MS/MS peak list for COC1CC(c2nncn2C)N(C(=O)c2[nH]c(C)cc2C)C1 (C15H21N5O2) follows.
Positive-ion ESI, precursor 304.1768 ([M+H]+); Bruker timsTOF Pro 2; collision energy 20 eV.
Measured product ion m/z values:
304.178 5
183.125 100
122.061 28
100.076 21
84.056 28
CCS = 173.8
